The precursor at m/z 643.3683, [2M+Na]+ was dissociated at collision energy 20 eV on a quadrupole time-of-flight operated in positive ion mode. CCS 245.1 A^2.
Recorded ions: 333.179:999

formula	C16H26N2O4
fragments	333.179 C16H26N2NaO4+
